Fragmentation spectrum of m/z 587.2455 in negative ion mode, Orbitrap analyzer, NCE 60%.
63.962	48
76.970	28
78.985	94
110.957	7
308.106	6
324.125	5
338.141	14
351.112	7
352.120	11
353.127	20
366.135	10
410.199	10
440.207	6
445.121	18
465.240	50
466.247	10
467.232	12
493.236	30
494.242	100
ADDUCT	[M-H]-
CANDIDATE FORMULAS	C28H37FN6O5S (-0.4 ppm), C23H40F4N6O3S2 (-2.0 ppm), C28H46ClN2O5PS (-4.4 ppm), C21H45F4N4O4PS2 (-4.8 ppm); 279 CHNOPSFCl formulas within 5 ppm
FORMULA	C28H37FN6O5S
CLASS	Pyrimidines and pyrimidine derivatives
SMILES	COc1ncc(-c2nc(N3CCOCC3)nc3c(CN4CCC(C(C)(C)O)CC4)cc(F)cc23)cc1NS(C)(=O)=O
NAME	linperlisib
